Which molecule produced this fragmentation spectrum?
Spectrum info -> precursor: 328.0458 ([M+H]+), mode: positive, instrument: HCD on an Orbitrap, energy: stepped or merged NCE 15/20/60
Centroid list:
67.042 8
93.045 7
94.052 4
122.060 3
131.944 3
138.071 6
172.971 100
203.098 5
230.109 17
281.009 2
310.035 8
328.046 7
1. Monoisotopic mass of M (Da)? 327.0383
2. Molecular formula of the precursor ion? C13H16BrFN3O+
3. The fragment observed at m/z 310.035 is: C13H14BrFN3+
4. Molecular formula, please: C13H15BrFN3O
5. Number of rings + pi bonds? 7
6. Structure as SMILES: Cn1ncc(Br)c1CNCC(O)c1ccccc1F
